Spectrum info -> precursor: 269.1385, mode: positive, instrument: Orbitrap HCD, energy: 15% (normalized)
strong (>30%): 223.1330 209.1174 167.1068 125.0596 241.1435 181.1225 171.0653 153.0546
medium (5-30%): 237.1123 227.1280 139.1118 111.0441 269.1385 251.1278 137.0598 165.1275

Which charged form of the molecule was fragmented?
[M+H-H2O]+
What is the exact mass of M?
286.1416
Which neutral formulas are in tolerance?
C10H18F4N4O (+0.4 ppm), C14H22O6 (+0.5 ppm), C10H19ClN8 (-1.2 ppm), C8H23FN6S2 (+2.9 ppm), C11H23FO7 (-3.5 ppm); 13 CHNOPSFCl formulas within 5 ppm
Formula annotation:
C14H22O6
What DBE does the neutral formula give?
4
Which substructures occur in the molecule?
ester, lactone, ketone, alcohol, methoxy
Molecule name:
methyl 2-ethyl-4-[(3R,4R,5S)-5-hydroxy-4,5-dimethyl-2-oxooxolan-3-yl]-2-methyl-3-oxobutanoate
Proposed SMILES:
CCC(C)(C(=O)CC1C(=O)OC(C)(O)C1C)C(=O)OC
Detected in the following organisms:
Curvularia spicifera
